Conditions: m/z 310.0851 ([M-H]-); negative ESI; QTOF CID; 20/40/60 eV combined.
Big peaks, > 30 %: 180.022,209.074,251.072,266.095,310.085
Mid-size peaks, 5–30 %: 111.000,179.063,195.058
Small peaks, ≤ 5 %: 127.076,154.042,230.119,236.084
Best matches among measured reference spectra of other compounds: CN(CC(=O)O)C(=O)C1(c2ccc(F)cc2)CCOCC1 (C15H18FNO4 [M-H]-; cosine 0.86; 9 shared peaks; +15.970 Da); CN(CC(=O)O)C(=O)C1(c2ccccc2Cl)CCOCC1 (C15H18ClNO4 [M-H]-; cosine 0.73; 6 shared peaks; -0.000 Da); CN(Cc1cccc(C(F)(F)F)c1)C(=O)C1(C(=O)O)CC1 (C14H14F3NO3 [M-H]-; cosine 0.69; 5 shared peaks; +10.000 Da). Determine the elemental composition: C15H18ClNO4. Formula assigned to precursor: C15H17ClNO4-. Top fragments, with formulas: 266.095 C14H17ClNO2-, 251.072 C13H14ClNO2-, 209.074 C12H14ClO-, 180.022 C9H7ClNO-, 179.063 C11H12Cl-. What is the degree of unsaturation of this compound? 7. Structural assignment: CN(CC(=O)O)C(=O)C1(c2ccc(Cl)cc2)CCOCC1.
